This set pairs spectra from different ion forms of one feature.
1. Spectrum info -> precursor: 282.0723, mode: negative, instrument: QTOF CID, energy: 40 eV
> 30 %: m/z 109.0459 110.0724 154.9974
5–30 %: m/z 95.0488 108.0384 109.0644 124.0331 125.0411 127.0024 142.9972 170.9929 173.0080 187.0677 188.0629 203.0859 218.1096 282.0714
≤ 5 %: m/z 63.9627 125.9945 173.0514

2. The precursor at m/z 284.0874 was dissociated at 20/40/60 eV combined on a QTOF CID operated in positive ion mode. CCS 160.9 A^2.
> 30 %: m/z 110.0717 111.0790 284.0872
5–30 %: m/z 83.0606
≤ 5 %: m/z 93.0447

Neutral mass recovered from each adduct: 283.0796 from 282.0723 as [M-H]-, 283.0801 from 284.0874 as [M+H]+.
formula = C12H14FN3O2S
fragments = from the [M-H]- precursor, 173.0080 C7H6FO2S-, 154.9974 C7H4FOS-, 127.0024 C6H4FS-, 110.0724 C5H8N3-, 109.0459 C7H6F-
smiles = Cc1cc(NS(=O)(=O)c2cc(F)ccc2C)n(C)n1
